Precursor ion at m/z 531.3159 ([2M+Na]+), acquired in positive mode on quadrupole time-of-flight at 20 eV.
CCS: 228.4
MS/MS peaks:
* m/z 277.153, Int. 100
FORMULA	C13H22N2O3
FRAGMENTS	277.153 C13H22N2NaO3+
